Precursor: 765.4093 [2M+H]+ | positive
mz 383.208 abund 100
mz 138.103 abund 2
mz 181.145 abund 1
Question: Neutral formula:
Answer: C21H26N4O3
Question: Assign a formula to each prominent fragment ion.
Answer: 383.208 C21H27N4O3+
Question: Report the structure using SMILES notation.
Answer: COc1ccc2c(CC(=O)N3CCn4c(C(C)C)nnc4C3C)coc2c1C
Question: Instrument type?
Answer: Bruker timsTOF Pro 2
Question: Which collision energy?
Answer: stepped 20/40/60 eV
Question: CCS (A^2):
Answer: 265.8
